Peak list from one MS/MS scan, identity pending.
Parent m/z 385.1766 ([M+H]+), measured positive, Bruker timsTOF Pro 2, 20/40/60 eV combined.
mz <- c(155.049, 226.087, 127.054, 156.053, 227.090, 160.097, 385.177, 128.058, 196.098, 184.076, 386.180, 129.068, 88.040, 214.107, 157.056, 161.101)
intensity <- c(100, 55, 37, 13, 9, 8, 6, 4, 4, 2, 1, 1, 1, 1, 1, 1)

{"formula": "C21H24N2O5", "smiles": "O=C(O)CN(C(=O)CCNC(=O)c1ccc2ccccc2c1)C1CCOCC1"}
